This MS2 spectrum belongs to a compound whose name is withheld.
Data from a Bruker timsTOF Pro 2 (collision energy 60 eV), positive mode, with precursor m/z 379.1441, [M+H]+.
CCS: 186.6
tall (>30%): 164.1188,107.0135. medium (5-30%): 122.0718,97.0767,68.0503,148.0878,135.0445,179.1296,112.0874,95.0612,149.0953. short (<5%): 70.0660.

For [M+H]+ the neutral molecule weighs 379.1441 - 1.0073 = 378.1368.
Mass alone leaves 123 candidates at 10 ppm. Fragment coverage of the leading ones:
C25H18N2O2 0.0 ppm, 100%
C10H22N10O2S2 -0.1 ppm, 100%
C17H22N4O4S +1.7 ppm, 100%
C20H19ClN6 +2.3 ppm, 100%
C19H24Cl2N4 -2.6 ppm, 100%
Tie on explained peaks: C17H22N4O4S vs C25H18N2O2. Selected C17H22N4O4S at +1.7 ppm, RDBE 9.
What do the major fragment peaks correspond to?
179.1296 C9H15N4+, loss of C8H8O4S
164.1188 C9H14N3+, loss of C8H9NO4S
148.0878 C8H10N3+, loss of C9H13NO4S
135.0445 C8H7O2+, loss of C9H16N4O2S
122.0718 C6H8N3+, loss of C11H15NO4S
107.0135 C6H3O2+, loss of C11H20N4O2S
68.0503 C4H6N+, loss of C13H17N3O4S
Explained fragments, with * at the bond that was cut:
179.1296 *NC1CCCn2nc(C(C)C)nc21
164.1188 *C1CCCn2nc(C(C)C)nc21
135.0445 *c1cccc2c1OCCO2
Confirmed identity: N-[2-(propan-2-yl)-5H,6H,7H,8H-[1,2,4]triazolo[1,5-a]pyridin-8-yl]-2,3-dihydro-1,4-benzodioxine-5-sulfonamide, C17H22N4O4S, CC(C)c1nc2n(n1)CCCC2NS(=O)(=O)c1cccc2c1OCCO2
